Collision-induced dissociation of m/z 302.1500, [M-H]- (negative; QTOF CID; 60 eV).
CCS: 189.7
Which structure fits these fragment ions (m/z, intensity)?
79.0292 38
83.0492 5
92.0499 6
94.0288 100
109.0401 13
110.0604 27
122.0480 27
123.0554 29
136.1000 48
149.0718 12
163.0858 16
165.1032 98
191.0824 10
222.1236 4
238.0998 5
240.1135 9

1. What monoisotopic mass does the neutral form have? 303.1583
2. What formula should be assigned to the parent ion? C16H20N3O3-
3. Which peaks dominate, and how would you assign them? 165.1032 C9H13N2O-; 94.0288 C5H4NO-; 79.0292 C4H3N2-
4. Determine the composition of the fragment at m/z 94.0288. C5H4NO-
5. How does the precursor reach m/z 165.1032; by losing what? C7H7NO2
6. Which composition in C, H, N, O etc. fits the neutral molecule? C16H21N3O3
7. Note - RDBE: 8
8. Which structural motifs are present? amide; furan; pyrimidine
9. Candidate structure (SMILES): Cc1nc(C(C)(C)C)[nH]c(=O)c1C(=O)N(C)Cc1ccco1
10. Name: 2-tert-butyl-N-[(furan-2-yl)methyl]-N,4-dimethyl-6-oxo-1,6-dihydropyrimidine-5-carboxamide
